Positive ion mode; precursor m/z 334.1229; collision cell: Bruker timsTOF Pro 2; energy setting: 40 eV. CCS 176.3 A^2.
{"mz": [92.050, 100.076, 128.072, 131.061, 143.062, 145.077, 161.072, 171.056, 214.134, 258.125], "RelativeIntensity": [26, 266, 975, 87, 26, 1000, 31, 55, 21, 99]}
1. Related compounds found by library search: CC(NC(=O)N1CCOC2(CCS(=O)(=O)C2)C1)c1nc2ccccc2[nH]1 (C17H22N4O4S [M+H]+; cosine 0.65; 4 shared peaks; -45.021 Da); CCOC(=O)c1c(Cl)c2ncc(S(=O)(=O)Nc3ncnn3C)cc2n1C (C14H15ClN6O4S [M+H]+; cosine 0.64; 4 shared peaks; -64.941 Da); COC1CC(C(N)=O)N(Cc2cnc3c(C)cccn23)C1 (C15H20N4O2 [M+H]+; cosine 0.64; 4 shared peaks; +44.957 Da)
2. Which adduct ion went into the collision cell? [M+H]+
3. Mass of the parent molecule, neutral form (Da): 333.1147
4. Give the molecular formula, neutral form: C16H19N3O3S
5. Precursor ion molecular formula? C16H20N3O3S+
6. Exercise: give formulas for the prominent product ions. 258.125 C14H16N3O2+; 145.077 C9H9N2+; 131.061 C8H7N2+; 128.072 C6H10NO2+; 100.076 C5H10NO+
7. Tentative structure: CSCc1nc2ccccc2n1CC(=O)N1CCCC1C(=O)O
